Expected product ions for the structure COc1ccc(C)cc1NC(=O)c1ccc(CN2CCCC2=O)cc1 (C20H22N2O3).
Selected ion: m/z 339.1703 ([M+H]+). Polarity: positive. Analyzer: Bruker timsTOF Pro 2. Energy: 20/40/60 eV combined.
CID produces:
strong (>30%): 202.087 [C12H12NO2+]
medium (5-30%): 89.039 [C7H5+] 91.055 [C7H7+] 174.092 [C11H12NO+]
weak (<5%): 98.061 [C5H8NO+] 105.034 [C7H5O+] 339.170 [C20H23N2O3+]
